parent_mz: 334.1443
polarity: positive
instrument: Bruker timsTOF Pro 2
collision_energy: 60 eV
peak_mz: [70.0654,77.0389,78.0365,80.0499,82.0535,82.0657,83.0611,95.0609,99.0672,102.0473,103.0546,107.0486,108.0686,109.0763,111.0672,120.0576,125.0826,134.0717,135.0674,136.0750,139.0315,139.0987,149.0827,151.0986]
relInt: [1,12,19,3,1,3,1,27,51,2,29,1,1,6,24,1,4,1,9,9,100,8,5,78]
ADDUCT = [M+H]+
FORMULA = C16H20ClN5O
SMILES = Cc1cccc(CC(=O)N2CCCC2c2nc(N)n(C)n2)c1Cl
